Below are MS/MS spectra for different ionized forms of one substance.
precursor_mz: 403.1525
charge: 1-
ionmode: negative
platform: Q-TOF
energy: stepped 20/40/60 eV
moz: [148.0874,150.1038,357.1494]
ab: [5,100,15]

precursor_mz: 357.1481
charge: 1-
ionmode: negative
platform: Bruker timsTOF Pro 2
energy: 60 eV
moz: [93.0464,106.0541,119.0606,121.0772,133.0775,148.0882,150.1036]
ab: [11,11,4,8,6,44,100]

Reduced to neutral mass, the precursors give 358.1543 from 403.1525 as [M+HCOO]-, 358.1554 from 357.1481 as [M-H]-.
FORMULA	C19H23ClN4O
FRAGMENTS	from the [M+HCOO]- precursor, 357.1494 C19H22ClN4O-, 150.1038 C8H12N3-, 148.0874 C8H10N3-
SMILES	O=C(NC1CC(c2ccc(Cl)cc2)C1)N1CCC(c2ccn[nH]2)CC1
